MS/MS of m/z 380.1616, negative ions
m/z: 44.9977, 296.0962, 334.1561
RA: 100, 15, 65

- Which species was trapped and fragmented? [M+HCOO]-
- What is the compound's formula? C20H21N3O2
- Fragment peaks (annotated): 334.1561 C20H20N3O2-
- Name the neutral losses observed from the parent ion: CH2O2 (formic acid from the adduct) to 334.1561
- Which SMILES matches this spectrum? c1ccc(NC(=O)C2CCCC2)cc1OCc1cn2ccccc2n1
- Instrument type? Orbitrap ID-X
- Energy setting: NCE 15
